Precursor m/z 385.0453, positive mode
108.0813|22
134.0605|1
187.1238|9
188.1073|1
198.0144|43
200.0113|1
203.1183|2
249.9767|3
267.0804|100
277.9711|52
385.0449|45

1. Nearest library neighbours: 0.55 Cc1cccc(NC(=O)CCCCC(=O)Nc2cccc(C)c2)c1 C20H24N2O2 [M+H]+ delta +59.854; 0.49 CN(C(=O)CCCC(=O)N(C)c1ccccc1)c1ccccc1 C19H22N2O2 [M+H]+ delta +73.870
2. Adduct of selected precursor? [M+H]+
3. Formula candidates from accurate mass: C16H17ClN2O3S2 (+2.9 ppm), C11H18Cl2N6OS2 (+5.1 ppm), C15H13ClN2O8 (+5.2 ppm), C16H14F2N2O3S2 (-8.8 ppm); 224 CHNOPSFCl formulas within 10 ppm
4. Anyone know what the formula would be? C16H17ClN2O3S2
5. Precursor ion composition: C16H18ClN2O3S2+
6. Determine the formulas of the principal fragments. 277.9711 C9H9ClNO3S2+, 267.0804 C12H15N2O3S+, 249.9767 C8H9ClNO2S2+, 187.1238 C12H15N2+, 108.0813 C7H10N+
7. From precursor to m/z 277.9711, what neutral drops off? C7H9N
8. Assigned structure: CN(C(=O)C1CCN(S(=O)(=O)c2sccc2Cl)C1)c1ccccc1
9. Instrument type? Bruker timsTOF Pro 2
10. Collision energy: 20 eV
11. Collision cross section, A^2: 182.4
